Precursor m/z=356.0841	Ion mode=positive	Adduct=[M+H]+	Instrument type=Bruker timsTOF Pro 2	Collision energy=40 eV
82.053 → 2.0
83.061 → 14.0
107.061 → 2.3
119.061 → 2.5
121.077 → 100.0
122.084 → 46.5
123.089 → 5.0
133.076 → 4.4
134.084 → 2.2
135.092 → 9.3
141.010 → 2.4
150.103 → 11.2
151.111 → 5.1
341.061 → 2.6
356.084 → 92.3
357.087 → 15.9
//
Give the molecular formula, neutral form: C15H18ClN3O3S. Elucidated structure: COc1ccc(Cl)c(S(=O)(=O)NCC2CCn3ccnc3C2)c1.
